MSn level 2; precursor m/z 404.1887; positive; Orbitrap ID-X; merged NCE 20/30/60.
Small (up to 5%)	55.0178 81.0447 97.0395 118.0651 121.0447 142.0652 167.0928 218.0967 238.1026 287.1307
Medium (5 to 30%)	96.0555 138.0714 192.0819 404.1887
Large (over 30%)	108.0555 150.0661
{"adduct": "[M+H]+", "candidate_formulas": "C17H27ClF5N3 (+0.1 ppm), C23H22FN5O (+1.5 ppm), C23H30FNS2 (+2.6 ppm), C17H32F3NO2S2 (-3.1 ppm), C24H31Cl2N (-4.8 ppm); 49 CHNOPSFCl formulas within 5 ppm", "formula": "C23H22FN5O", "smiles": "O=C(CCNc1ncccn1)NCC(c1ccc(F)cc1)c1c[nH]c2ccccc12", "name": "N-(2-(4-fluorophenyl)-2-(1H-indol-3-yl)ethyl)-3-(2-pyrimidinylamino)propanamide"}
